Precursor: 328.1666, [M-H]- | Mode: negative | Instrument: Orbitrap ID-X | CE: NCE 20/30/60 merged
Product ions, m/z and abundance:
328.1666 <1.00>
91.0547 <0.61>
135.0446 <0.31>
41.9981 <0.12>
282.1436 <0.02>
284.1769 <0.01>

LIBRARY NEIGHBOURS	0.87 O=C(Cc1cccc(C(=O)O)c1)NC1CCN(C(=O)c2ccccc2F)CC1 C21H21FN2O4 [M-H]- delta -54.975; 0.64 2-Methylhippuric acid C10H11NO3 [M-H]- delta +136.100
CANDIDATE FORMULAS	C18H23N3O3 (-0.2 ppm), C16H25F2N3S (+0.5 ppm), C10H25ClFN7O2 (-1.1 ppm), C15H27ClF3NO (+1.7 ppm), C11H23N9OS (-2.3 ppm); 16 CHNOPSFCl formulas within 5 ppm
FORMULA	C18H23N3O3
FRAGMENTS	135.0446 C8H7O2-; 91.0547 C7H7-; 41.9981 CNO-
DIAGNOSTIC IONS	41.9981 = cyanate
SMILES	CCC(NC(=O)Cc1cccc(C(=O)O)c1)c1c(C)nn(C)c1C
